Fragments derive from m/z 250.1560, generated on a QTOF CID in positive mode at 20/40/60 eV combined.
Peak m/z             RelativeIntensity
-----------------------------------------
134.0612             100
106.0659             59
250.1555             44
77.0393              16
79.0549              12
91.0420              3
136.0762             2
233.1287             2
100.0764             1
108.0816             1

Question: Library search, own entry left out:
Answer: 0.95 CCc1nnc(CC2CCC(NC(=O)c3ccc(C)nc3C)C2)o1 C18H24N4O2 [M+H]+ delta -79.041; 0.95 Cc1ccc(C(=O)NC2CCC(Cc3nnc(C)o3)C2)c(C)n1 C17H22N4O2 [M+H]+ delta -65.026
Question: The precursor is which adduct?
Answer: [M+H]+
Question: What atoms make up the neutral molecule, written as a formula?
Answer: C13H19N3O2
Question: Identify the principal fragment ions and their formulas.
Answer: 134.0612 C8H8NO+; 106.0659 C7H8N+; 77.0393 C6H5+
Question: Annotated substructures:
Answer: amide, primary amine, pyridine, morpholine
Question: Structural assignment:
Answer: Cc1ccc(C(=O)N2CCOC(CN)C2)c(C)n1
Question: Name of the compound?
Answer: 1-[4-(2,6-dimethylpyridine-3-carbonyl)morpholin-2-yl]methanamine
